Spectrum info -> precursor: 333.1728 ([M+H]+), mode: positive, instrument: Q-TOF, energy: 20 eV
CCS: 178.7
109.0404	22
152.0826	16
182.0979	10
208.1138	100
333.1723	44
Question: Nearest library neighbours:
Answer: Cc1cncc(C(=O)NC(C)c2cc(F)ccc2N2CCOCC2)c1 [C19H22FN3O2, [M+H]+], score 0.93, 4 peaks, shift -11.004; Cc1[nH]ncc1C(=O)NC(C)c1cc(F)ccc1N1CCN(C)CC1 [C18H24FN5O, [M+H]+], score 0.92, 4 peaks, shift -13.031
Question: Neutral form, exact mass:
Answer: 332.1649
Question: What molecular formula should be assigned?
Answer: C17H21FN4O2
Question: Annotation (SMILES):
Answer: Cc1[nH]ncc1C(=O)NC(C)c1cc(F)ccc1N1CCOCC1
